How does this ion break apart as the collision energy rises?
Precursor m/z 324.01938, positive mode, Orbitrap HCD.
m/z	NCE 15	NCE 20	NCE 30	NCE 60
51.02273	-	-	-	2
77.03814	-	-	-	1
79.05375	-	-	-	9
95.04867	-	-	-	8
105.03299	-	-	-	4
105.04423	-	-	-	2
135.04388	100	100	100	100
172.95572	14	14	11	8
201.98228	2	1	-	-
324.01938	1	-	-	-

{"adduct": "[M+H]+", "fragments": "172.95572 C7H3Cl2O+, 135.04388 C8H7O2+", "formula": "C15H11Cl2NO3", "class": "Benzenoids > Benzene and substituted derivatives > Benzoic acids and derivatives", "name": "Alda-1", "smiles": "O=C(NCc1ccc2c(c1)OCO2)c1c(Cl)cccc1Cl"}
